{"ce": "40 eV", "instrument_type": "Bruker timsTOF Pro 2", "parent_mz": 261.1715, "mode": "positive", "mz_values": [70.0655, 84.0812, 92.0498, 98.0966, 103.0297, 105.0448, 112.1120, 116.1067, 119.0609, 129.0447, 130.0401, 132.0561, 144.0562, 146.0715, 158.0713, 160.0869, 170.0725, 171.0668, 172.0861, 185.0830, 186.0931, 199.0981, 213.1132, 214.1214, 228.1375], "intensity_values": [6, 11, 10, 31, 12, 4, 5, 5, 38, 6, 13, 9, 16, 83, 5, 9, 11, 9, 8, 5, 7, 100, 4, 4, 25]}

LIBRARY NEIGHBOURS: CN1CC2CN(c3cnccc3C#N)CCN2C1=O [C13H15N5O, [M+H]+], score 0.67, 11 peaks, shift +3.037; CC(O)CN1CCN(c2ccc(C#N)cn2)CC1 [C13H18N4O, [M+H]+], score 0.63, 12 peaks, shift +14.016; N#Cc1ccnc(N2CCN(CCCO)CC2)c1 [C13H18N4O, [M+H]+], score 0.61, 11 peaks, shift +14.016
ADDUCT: [M+H]+
FORMULA: C14H20N4O
RDBE: 7
SMILES: CC(O)CN1CCN(c2ccc(C#N)nc2)C(C)C1
